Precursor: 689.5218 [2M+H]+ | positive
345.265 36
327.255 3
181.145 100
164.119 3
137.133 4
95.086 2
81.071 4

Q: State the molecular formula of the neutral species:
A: C20H32N4O
Q: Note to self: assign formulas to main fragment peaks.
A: 345.265 C20H33N4O+; 181.145 C9H17N4+; 137.133 C10H17+
Q: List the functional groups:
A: amide; piperidine
Q: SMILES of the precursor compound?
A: Cn1cnnc1CC1CCN(C(=O)C2CCC3CCCCC3C2)CC1
Q: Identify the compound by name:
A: 1-(decahydronaphthalene-2-carbonyl)-4-[(4-methyl-4H-1,2,4-triazol-3-yl)methyl]piperidine
Q: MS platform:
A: Bruker timsTOF Pro 2
Q: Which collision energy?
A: 60 eV
Q: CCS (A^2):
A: 259.4
